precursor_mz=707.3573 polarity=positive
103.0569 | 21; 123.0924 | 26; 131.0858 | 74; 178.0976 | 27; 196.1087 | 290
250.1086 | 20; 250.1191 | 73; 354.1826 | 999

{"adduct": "[2M+H]+", "neutral_mass": "353.1739", "formula": "C20H23N3O3", "fragments": "354.1826 C20H24N3O3+; 250.1191 C12H16N3O3+; 196.1087 C9H14N3O2+; 131.0858 C10H11+", "groups": "carboxylic acid; amide; benzene ring; pyrrolidine; imidazole", "smiles": "Cn1cncc1C1CN(C(=O)C2CC(c3ccccc3)C2)CC1C(=O)O", "instrument": "Bruker timsTOF Pro 2", "collision_energy": "60 eV", "ccs": "255.7"}
